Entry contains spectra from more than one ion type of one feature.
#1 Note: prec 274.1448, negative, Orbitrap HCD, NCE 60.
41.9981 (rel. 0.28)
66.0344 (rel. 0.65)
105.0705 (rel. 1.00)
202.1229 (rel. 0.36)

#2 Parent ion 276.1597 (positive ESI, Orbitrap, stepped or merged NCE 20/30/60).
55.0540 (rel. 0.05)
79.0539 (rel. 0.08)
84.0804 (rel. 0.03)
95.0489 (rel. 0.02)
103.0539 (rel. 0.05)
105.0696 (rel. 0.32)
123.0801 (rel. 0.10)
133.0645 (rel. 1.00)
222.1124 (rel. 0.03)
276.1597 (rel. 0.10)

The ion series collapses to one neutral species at 275.1521 from 274.1448 as [M-H]-; 275.1524 from 276.1597 as [M+H]+.
{"formula": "C16H21NO3", "fragments": "from the [M-H]- precursor, 202.1229 C13H16NO-; 105.0705 C8H9-; 66.0344 C4H4N-; 41.9981 CNO-", "smiles": "Cc1ccc(C(=O)N(CCC(=O)O)CC2CC2)cc1C"}
